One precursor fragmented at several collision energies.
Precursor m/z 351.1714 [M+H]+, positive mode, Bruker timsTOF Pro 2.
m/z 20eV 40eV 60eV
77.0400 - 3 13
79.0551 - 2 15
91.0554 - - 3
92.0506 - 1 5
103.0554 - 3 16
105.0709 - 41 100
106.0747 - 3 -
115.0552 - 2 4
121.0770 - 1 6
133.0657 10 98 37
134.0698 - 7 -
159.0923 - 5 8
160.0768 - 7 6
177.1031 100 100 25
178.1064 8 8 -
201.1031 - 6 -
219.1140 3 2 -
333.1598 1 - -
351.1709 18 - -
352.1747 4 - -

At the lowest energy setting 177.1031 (C10H13N2O+) is the base peak; at the highest, 105.0709 (C8H9+) is.
Formula: C21H22N2O3
Smiles: O=C(CC1CCOc2ccccc21)Nc1cccc(N2CCCC2=O)c1
